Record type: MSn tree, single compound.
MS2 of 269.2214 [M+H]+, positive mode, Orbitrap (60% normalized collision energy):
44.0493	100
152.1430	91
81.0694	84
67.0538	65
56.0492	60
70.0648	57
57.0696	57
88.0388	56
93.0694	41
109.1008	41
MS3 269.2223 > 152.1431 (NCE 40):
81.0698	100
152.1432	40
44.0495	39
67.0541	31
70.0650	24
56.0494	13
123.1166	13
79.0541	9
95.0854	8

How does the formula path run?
C15H29N2O2+ -(C5H11NO2)-> C10H18N+
Formula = C15H28N2O2
Smiles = CC(C)(C)OC(=O)N1CCC2(CCCCC2N)CC1
Name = tert-butyl 7-amino-3-azaspiro[5.5]undecane-3-carboxylate
